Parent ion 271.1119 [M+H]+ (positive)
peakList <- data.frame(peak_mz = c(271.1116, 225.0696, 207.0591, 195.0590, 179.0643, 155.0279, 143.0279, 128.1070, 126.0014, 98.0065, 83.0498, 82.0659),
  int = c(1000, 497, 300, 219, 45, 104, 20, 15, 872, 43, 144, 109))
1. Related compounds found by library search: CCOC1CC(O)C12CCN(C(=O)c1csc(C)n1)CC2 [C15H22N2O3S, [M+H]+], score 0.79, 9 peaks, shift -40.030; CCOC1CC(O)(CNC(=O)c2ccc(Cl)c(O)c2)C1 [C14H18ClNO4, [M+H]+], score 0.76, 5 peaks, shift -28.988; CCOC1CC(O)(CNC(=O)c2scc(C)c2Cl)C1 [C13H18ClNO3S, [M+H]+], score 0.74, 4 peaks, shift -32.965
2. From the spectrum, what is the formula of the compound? C12H18N2O3S
3. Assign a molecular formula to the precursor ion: C12H19N2O3S+
4. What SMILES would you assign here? CCOC1CN(C(=O)c2cc(C)sn2)CC1CO
5. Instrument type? Bruker timsTOF Pro 2
6. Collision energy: 20 eV
7. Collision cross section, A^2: 160.7
